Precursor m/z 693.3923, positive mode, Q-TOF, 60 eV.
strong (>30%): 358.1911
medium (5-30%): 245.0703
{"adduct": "[2M+Na]+", "formula": "C18H26FN3O2", "rdbe": "7"}
